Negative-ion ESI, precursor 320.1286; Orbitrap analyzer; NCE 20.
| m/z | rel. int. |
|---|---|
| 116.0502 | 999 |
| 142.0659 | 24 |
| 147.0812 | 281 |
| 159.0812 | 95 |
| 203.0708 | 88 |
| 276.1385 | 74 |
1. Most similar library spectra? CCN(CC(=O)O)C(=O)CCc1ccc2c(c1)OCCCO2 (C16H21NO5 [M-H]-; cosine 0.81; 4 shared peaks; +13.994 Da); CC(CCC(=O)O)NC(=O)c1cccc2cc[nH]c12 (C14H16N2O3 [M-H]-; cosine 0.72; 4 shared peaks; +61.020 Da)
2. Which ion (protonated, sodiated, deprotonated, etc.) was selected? [M-H]-
3. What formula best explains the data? C20H19NO3
4. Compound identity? Auxinole
5. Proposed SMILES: Cc1ccc(C(=O)CC(C(=O)O)c2c[nH]c3ccccc23)c(C)c1
